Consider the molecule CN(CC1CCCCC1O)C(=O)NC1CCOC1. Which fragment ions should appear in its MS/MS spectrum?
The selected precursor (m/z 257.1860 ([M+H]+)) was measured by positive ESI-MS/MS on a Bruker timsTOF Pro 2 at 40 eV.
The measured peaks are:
strong (>30%): 95.0858 [C7H11+] 126.1283 [C8H16N+]
medium (5-30%): 67.0544 [C5H7+] 71.0489 [C4H7O+] 88.0394 [C3H6NO2+] 88.0760 [C4H10NO+] 93.0699 [C7H9+] 144.1386 [C8H18NO+]
weak (<5%): 70.0654 [C4H8N+] 77.0388 91.0542 152.1064 [C9H14NO+] 239.1764 [C13H23N2O2+]
Collision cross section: 158.7
